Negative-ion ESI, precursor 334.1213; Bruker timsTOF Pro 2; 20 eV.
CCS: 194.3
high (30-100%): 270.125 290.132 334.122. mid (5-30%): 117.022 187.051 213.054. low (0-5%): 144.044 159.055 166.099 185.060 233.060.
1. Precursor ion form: [M-H]-
2. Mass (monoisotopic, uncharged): 335.1281
3. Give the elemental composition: C16H18FN3O4
4. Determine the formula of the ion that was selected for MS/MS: C16H17FN3O4-
5. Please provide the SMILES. CC(NC(=O)c1ccc(C(=O)O)cc1F)c1nc(C(C)(C)C)no1
